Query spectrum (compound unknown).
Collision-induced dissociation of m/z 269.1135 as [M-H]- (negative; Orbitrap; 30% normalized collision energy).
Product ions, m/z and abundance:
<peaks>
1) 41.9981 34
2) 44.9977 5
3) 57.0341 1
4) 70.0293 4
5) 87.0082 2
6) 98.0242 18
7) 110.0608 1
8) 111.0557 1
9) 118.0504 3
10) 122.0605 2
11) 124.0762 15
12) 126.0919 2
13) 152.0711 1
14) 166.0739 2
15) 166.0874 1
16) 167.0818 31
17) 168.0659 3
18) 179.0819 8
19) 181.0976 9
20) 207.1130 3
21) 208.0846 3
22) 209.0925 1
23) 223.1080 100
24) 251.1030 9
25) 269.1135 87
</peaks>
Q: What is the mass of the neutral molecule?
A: 270.1216
Q: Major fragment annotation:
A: 223.1080 C11H15N2O3-; 167.0818 C8H11N2O2-; 41.9981 CNO-
Q: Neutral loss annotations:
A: CH2O2 (formic acid (or H2O + CO)) to 223.1080
Q: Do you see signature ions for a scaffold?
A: 41.9981 = cyanate
Q: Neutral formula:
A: C12H18N2O5
Q: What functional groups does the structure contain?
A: carboxylic acid; amide; alcohol
Q: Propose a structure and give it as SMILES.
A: Cc1noc(C(C)C)c1C(=O)NCC(C)(O)C(=O)O
